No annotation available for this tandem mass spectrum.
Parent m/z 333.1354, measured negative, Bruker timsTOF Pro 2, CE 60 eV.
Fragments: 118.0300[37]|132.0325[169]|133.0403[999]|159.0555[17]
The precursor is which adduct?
[M-H]-
What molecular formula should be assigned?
C19H18N4O2
What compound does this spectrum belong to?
(4R,5S)-4-[(1,3-benzoxazol-2-yl)amino]-1-cyclopropyl-5-(pyridin-3-yl)pyrrolidin-2-one
SMILES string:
O=C1CC(Nc2nc3ccccc3o2)C(c2cccnc2)N1C1CC1
